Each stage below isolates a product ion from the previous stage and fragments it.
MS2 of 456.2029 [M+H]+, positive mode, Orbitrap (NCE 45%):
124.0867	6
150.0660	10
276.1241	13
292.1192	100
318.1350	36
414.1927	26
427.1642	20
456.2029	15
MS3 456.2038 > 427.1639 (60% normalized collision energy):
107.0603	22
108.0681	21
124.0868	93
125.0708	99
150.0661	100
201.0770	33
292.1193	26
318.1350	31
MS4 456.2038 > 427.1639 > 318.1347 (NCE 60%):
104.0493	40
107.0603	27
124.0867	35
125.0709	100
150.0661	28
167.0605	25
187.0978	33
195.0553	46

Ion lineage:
C26H26N5O3+ -(C2H5)-> C24H21N5O3+ -(C6H5O2)-> C18H16N5O+
{"formula": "C26H25N5O3", "smiles": "CCOc1cc(C2CC(=O)Nc3c2c(-c2ccccc2)nn3-c2nc(C)cc(C)n2)ccc1O"}
